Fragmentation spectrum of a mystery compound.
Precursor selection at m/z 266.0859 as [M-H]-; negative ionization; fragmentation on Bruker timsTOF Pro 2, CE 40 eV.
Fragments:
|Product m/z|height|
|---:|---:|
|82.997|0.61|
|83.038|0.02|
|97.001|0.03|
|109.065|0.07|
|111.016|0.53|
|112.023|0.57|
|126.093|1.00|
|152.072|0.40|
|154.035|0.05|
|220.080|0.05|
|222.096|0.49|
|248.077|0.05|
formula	C13H17NO3S
smiles	O=C(O)C1CCCC(C(=O)NCc2ccsc2)C1
